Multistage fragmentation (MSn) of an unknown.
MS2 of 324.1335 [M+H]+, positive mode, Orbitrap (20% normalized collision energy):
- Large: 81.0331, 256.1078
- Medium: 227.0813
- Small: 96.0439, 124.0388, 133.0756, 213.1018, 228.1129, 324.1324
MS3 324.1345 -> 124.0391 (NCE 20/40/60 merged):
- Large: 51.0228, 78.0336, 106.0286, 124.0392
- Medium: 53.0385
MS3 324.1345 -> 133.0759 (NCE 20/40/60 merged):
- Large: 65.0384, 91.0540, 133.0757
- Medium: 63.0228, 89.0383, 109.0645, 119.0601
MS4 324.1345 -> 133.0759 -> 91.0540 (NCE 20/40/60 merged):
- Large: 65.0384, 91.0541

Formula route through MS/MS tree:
C18H18N3O3+ -(C12H12N2O)-> C6H6NO2+
C18H18N3O3+ -(C10H9NO3)-> C8H9N2+ -(CH2N2)-> C7H7+
Which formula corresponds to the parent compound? C18H17N3O3. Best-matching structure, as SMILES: Cc1ccc(-c2noc(C3CC(=O)N(Cc4ccco4)C3)n2)cc1.
